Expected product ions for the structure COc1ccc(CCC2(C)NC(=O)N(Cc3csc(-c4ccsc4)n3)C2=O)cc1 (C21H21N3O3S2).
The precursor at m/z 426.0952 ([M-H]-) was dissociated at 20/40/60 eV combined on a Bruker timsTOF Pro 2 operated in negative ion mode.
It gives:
mz_array = [292.023, 426.096, 249.016, 111.020]
intensity_array = [1000, 828, 149, 55]
ann = ["", "C21H20N3O3S2-", "C11H9N2OS2-", "C4H3N2O2-"]
CCS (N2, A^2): 210.8
